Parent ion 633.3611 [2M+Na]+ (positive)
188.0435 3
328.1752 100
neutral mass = 305.1852
formula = C15H23N5O2
precursor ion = C30H46N10NaO4+
fragments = 328.1752 C15H23N5NaO2+
smiles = COc1ccnc(CNC(=O)N2CCC3(CCN(C)C3)C2)n1
instrument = Bruker timsTOF Pro 2
collision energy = 20/40/60 eV combined
ccs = 258.9
